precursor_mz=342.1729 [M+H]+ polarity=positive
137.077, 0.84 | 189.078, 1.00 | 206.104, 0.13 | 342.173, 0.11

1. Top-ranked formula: C18H20FN5O
2. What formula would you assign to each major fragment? 206.104 C9H12N5O+, 189.078 C9H9N4O+, 137.077 C9H10F+
3. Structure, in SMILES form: n1cccn1-c1c(C(=O)NC(C)c2ccc(F)cc2C)c(C)nn1C
4. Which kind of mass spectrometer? Bruker timsTOF Pro 2
5. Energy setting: 20 eV
6. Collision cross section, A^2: 180.7
